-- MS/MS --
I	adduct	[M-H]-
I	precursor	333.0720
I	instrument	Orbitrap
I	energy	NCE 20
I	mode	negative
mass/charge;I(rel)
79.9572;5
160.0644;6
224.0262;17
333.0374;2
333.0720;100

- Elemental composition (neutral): C16H15FN2O3S
- functional_groups: lactam; aniline nitrogen; sulfonamide; benzene ring; aryl fluoride
- Write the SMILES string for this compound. c1c(NS(=O)(=O)Cc2ccc(F)cc2)ccc2c1CC(=O)N2C
